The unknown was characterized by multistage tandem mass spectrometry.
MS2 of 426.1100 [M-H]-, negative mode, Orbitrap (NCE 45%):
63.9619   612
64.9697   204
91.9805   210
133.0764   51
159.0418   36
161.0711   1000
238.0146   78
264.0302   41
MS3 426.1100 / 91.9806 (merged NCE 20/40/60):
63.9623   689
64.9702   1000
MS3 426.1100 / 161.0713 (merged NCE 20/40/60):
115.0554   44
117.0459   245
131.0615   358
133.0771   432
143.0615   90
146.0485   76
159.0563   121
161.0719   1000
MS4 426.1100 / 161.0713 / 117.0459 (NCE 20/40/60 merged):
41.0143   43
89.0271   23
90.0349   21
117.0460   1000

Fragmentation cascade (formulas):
C19H19F3N3O3S-, minus C18H17F3N2O gives CH2NO2S-
C19H19F3N3O3S-, minus C10H10F3NO2S gives C9H9N2O-, minus C2H4O gives C7H5N2-
formula	C19H20F3N3O3S
smiles	Cc1nn(CCNS(=O)(=O)Cc2ccc(C(F)(F)F)cc2)c(C)c1-c1ccco1
